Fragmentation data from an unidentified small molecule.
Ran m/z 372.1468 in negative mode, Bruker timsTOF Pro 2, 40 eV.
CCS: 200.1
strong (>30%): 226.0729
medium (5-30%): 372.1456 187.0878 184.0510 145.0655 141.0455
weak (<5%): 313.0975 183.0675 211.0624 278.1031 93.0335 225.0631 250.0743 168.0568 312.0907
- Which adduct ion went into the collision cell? [M-H]-
- What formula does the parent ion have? C21H18N5O2-
- Dominant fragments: 226.0729 C11H8N5O-; 211.0624 C11H7N4O-; 183.0675 C10H7N4-; 145.0655 C10H9O-
- Formula: C21H19N5O2
- Best-matching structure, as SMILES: c1cccc(-n2ncc3c(=O)[nH]c(NC4CCCOc5ccccc54)nc32)c1
